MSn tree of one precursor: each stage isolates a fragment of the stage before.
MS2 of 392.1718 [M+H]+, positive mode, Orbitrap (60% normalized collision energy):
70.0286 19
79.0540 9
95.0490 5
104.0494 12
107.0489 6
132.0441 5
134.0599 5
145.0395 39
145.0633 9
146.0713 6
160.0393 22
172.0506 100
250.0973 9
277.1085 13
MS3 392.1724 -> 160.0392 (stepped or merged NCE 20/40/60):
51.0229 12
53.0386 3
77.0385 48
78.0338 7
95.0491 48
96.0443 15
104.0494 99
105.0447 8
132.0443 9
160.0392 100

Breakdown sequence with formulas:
C21H22N5O3+ -(C12H16N4O)-> C9H6NO2+
FORMULA	C21H21N5O3
SMILES	Cc1c(NC(=O)c2ccc(-n3cnnc3)cc2)cccc1C(=O)N1CCOCC1
